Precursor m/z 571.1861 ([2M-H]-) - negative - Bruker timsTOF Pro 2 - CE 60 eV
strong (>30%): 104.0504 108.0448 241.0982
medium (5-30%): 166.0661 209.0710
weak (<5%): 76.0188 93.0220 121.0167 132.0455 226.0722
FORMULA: C15H14N2O4
PRECURSOR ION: C30H27N4O8-
SMILES: c1ccc(C(NC(=O)c2ccc(OC)nc2)C(=O)O)cc1
